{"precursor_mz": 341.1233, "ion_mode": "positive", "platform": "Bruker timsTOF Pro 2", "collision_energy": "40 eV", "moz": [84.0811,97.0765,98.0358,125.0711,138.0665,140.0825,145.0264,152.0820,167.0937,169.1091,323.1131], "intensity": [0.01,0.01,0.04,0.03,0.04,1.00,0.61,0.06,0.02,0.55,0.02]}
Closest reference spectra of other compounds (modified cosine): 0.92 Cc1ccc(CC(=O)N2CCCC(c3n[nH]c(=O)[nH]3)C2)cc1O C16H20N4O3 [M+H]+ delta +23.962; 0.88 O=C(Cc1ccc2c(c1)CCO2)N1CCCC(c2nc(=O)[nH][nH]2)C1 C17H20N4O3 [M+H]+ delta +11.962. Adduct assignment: [M+H]+. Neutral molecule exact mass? 340.1147. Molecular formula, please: C15H15F3N4O2. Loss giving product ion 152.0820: C8H6F3NO. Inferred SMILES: O=C(Cc1cc(F)c(F)cc1F)N1CCCC(c2nc(=O)[nH][nH]2)C1.
